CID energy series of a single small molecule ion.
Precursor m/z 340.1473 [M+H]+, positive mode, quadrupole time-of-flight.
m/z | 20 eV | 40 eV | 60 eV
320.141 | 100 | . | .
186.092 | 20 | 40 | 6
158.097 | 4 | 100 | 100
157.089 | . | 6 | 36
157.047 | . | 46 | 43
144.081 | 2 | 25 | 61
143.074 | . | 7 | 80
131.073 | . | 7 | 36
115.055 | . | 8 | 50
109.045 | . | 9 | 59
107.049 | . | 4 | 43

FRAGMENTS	320.141 C16H19FN3O3+; 157.047 C8H7F2O+; 109.045 C7H6F+; 107.049 C7H7O+
FORMULA	C16H19F2N3O3
SMILES	Cc1noc(C)c1CN(C)C(=O)NCc1cccc(OC(F)F)c1
